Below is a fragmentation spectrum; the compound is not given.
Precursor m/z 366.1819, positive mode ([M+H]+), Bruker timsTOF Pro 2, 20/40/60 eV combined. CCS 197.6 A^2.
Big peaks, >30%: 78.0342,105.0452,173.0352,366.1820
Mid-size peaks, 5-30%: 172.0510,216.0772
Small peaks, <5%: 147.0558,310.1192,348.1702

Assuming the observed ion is [M+H]+, M is 366.1819 - 1.0073 = 365.1746 Da.
56 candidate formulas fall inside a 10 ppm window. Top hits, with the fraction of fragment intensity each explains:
C14H23N9OS 0.0 ppm, 100%
C21H23N3O3 +1.9 ppm, 100%
C16H24ClN7O +4.2 ppm, 100%
C15H24N7O2P +4.7 ppm, 100%
Rather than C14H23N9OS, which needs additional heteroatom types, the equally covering C21H23N3O3 is selected (+1.9 ppm, RDBE 12).
My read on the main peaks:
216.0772 C11H10N3O2+, loss of C10H14O
173.0352 C9H5N2O2+, loss of C12H19NO
172.0510 C9H6N3O+, loss of C12H18O2
147.0558 C8H7N2O+, loss of C13H17NO2
For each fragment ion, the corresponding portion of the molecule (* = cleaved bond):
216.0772 *CCNC(=O)c1cnc2ccccn2c1=O
173.0352 *C(=O)c1cnc2ccccn2c1=O
147.0558 *c1cnc2ccccn2c1=O
Identified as CC(C)(C)c1ccc(OCCNC(=O)c2cnc3ccccn3c2=O)cc1 (molecular formula C21H23N3O3).
